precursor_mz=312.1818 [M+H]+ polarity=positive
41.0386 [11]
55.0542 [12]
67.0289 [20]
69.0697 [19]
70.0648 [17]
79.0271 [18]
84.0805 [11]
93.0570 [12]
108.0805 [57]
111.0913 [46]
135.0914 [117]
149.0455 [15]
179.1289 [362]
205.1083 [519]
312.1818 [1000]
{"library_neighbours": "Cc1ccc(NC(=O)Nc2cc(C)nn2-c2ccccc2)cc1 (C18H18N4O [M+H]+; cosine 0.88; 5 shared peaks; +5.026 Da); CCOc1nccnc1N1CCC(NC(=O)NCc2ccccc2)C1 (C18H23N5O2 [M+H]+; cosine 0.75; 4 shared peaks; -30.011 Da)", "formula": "C17H21N5O", "smiles": "Cc1cccc(NC(=O)Nc2cc(N3CCCCC3)ncn2)c1", "instrument": "Orbitrap ID-X, MSn scans merged into one pseudo-MS2", "collision_energy": "stepped or merged NCE 15/20/40/45/60"}
